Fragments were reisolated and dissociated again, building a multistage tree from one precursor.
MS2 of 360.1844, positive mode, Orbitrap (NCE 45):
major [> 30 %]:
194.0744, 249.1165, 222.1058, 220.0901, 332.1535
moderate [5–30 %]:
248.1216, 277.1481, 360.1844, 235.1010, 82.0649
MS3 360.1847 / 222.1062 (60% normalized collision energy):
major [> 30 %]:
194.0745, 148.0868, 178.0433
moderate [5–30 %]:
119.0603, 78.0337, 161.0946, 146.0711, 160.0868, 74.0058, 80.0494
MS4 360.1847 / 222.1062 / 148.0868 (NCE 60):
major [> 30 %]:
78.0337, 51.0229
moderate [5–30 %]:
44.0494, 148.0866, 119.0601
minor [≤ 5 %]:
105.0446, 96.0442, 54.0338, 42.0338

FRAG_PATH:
C18H26N5OS+, minus C7H10N2O gives C11H16N3S+, minus C3H6S gives C8H10N3+
adduct: [M+H]+
formula: C18H25N5OS
name: 4-cyclobutyl-6-{4-[(5-methyl-1,2-oxazol-3-yl)methyl]piperazin-1-yl}-2-(methylsulfanyl)pyrimidine
smiles: CSc1nc(C2CCC2)cc(N2CCN(Cc3cc(C)on3)CC2)n1
